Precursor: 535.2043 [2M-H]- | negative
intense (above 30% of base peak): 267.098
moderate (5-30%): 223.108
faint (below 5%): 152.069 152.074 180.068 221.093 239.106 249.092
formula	C12H16N2O5
fragments	267.098 C12H15N2O5-; 223.108 C11H15N2O3-; 221.093 C11H13N2O3-
smiles	C1(c2nc(C(=O)NC(C)C(=O)O)co2)CCOCC1
instrument	Bruker timsTOF Pro 2
collision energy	40 eV
ccs	225.7
